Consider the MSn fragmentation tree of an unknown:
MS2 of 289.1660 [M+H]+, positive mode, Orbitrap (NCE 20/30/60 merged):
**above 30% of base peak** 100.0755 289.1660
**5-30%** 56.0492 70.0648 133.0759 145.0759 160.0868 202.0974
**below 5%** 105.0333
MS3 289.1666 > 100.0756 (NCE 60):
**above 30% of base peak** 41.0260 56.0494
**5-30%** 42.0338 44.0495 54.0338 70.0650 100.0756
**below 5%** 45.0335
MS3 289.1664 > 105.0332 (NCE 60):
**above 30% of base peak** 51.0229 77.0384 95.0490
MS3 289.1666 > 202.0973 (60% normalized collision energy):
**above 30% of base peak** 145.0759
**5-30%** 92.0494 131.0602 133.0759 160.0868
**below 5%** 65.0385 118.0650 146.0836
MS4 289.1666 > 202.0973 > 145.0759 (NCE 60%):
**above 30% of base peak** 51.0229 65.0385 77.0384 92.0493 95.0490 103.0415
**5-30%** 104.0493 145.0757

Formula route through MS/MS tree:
C15H21N4O2+ -(C10H11N3O)-> C5H10NO+
C15H21N4O2+ -(C4H9NO)-> C11H12N3O+ -(C2H3NO)-> C9H9N2+
formula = C15H20N4O2
smiles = Cn1c(CNC(=O)CN2CCOCC2)nc2ccccc21
